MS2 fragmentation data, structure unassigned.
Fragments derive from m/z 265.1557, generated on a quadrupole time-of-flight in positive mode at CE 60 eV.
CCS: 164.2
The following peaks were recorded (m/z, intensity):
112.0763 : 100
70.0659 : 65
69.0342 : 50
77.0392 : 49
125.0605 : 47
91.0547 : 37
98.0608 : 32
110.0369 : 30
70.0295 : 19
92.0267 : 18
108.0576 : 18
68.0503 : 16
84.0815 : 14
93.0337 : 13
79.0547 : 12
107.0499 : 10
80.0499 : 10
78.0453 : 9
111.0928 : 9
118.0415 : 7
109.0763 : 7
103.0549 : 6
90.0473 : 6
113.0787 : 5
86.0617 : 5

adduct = [M+H]+
formula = C14H20N2O3
smiles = COc1cccc(OCCNC(=O)C2CCNC2)c1
